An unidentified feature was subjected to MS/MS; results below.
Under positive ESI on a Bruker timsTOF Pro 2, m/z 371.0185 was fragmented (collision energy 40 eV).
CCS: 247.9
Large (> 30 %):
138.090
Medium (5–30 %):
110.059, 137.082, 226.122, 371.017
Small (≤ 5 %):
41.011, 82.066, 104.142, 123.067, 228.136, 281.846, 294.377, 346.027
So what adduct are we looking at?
[M+H]+
Enter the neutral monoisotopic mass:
370.0099
Assignment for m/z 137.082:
C6H9N4+
Formula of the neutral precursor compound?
C13H15BrN4O2S
RDBE:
8
Structure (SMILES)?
C1CCCn2nc(NS(=O)(=O)c3cccc(C)c3Br)nc21
